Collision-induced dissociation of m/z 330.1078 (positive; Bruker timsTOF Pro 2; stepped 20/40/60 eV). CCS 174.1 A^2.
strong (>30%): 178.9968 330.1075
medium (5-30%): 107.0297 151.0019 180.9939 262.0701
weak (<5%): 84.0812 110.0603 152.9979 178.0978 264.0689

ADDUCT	[M+H]+
NEUTRAL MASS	329.0998
FORMULA	C17H16FN3OS
FRAGMENTS	262.0701 C14H13FNOS+, 178.9968 C9H4FOS+, 178.0978 C9H12N3O+, 151.0019 C8H4FS+
SMILES	O=C(c1cc2cc(F)ccc2s1)N1CCCC(n2cccn2)C1
